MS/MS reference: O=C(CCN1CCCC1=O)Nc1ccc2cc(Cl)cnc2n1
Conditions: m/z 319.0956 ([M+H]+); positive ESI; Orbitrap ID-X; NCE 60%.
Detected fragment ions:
#	Mass	int	Annotation
1	55.018	3	C3H3O+
2	69.033	5	C4H5O+
3	70.065	23	C4H8N+
4	98.060	100	C5H8NO+
5	140.070	3	C7H10NO2+
6	180.032	23	C8H7ClN3+
7	181.016	4
8	192.032	3	C9H7ClN3+
